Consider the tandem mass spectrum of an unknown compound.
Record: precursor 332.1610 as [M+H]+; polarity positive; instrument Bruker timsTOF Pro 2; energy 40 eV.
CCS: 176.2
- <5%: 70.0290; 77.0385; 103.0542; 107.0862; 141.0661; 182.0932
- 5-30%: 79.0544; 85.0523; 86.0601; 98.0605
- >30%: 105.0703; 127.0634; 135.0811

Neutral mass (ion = [M+H]+): 332.1610 - 1.0073 = 331.1537 Da.
Mass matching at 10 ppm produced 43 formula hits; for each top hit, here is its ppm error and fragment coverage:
C10H21N9O2S -0.5 ppm, 100%
C17H21N3O4 +1.6 ppm, 100%
C14H22FN3O5 -1.9 ppm, 100%
C12H22ClN7O2 +4.1 ppm, 100%
C11H22N7O3P +4.7 ppm, 100%
Result: C17H21N3O4 (+1.6 ppm, RDBE 9). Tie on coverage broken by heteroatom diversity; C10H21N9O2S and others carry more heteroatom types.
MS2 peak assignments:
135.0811 C9H11O+, loss of C8H11N3O3
127.0634 C6H9NO2+, loss of C11H13N2O2
105.0703 C8H9+, loss of C9H13N3O4
98.0605 C5H8NO+, loss of C12H14N2O3
86.0601 C4H8NO+, loss of C13H14N2O3
Bond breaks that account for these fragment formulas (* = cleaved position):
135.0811 *COc1c(C)cccc1C
127.0634 *CC(=O)N1CCOCC1*
105.0703 *c1c(C)cccc1C
86.0601 *C1COCCN1*
Identified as Cc1nnc(C2COCCN2C(=O)COc2c(C)cccc2C)o1 (molecular formula C17H21N3O4).
